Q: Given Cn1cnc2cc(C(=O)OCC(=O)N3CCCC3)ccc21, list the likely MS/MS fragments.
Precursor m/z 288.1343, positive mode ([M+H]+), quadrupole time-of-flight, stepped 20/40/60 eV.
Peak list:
159.057,100(C9H7N2O+) 131.061,29(C8H7N2+) 177.067,8(C9H9N2O2+) 116.038,5(C7H4N2+) 288.135,5(C15H18N3O3+)
104.050,4 90.034,3 84.082,3(C5H10N+) 92.050,2(C6H6N+)
